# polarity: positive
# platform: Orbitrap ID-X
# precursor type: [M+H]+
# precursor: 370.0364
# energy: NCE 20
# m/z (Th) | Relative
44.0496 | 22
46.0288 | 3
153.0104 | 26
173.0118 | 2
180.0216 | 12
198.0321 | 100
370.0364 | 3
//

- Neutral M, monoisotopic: 369.0283
- Determine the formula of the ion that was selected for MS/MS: C15H14Cl2N3O4+
- Main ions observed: 198.0321 C9H9ClNO2+; 153.0104 C8H6ClO+; 44.0496 C2H6N+
- Interpret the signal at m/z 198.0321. C9H9ClNO2+
- Loss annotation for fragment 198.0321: C6H5ClN2O2
- Formula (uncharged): C15H13Cl2N3O4
- From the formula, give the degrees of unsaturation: 10
- What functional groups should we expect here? amide, primary amine, nitro, benzene ring, aryl chloride
- SMILES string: Clc1cc([N+](=O)[O-])ccc1NC(=O)c1cc(Cl)ccc1OCCN
